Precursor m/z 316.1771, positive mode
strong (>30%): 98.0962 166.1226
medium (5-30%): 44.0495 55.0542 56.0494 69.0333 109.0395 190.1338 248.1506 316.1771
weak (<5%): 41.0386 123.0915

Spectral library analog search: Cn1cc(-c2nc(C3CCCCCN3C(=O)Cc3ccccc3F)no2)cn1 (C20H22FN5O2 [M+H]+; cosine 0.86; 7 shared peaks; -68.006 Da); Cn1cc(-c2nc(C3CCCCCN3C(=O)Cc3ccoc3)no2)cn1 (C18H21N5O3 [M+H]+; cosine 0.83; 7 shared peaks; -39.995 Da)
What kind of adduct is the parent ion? [M+H]+
Which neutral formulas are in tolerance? C16H21N5O2 (+0.9 ppm), C16H29NOS2 (+2.4 ppm), C13H22FN5O3 (-2.7 ppm), C11H22ClN9 (+3.7 ppm); 11 CHNOPSFCl formulas within 5 ppm
So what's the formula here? C16H21N5O2
Compute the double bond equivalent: 9
Inferred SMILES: Cn1cc(-c2nc(C3CCCCCN3C(=O)C3CC3)no2)cn1
Instrument: Orbitrap ID-X, MSn scans merged into one pseudo-MS2
Collision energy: stepped or merged NCE 15/20/30/40/60
